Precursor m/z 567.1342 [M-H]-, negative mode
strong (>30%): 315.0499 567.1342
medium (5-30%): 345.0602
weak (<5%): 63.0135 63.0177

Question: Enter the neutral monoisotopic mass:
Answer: 568.1428
Question: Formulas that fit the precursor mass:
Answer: C30H25Cl2F3N4 (+1.1 ppm), C21H32ClF2N6O2PS2 (-1.3 ppm), C25H28O15 (-2.4 ppm), C27H31ClFO8P (-2.5 ppm), C19H32ClF2N2O11P (+2.5 ppm); 398 CHNOPSFCl formulas within 5 ppm
Question: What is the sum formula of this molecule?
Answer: C25H28O15
Question: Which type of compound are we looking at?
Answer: 1-benzopyrans
Question: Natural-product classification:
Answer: Shikimates and Phenylpropanoids / Xanthones
Question: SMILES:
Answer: COc1cc2c(=O)c3c(O)c(C4OC(COC5OCC(O)(CO)C5O)C(O)C(O)C4O)c(O)cc3oc2cc1O
Question: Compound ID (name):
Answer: Polygalaxanthone III
Question: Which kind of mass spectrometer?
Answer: Orbitrap ID-X
Question: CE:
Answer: NCE 20
